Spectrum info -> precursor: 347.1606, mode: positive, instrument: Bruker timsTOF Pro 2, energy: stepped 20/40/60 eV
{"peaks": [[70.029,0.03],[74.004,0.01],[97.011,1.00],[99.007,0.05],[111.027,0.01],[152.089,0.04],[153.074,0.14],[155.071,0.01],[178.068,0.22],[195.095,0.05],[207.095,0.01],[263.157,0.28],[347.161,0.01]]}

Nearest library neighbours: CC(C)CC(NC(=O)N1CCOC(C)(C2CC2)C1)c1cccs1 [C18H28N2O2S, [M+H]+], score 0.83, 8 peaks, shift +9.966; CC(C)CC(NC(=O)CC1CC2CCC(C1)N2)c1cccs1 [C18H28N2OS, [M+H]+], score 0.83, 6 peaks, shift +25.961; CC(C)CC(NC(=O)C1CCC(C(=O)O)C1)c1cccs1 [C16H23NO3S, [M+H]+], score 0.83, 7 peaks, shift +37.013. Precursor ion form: [M+H]+. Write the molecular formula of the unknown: C16H24F2N2O2S. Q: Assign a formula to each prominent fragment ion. 263.157 C15H23N2S+, 195.095 C10H15N2S+, 178.068 C10H12NS+, 153.074 C9H13S+, 152.089 C6H12F2NO+, 97.011 C5H5S+, 70.029 C3H4NO+. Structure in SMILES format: CC(C)CC(NC(=O)N1CCOC(C)(C(F)F)C1)c1cccs1.
